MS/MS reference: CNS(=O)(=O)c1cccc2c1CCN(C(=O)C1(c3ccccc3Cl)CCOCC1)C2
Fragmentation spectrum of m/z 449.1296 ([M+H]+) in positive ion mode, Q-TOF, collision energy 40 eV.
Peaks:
125.0156 (999, C7H6Cl+), 139.0312 (334, C8H8Cl+), 142.0779 (252, C11H10+), 151.0312 (604, C9H8Cl+), 165.0471 (285, C10H10Cl+), 177.0469 (469, C11H10Cl+), 195.0574 (637, C11H12ClO+), 227.0855 (402)
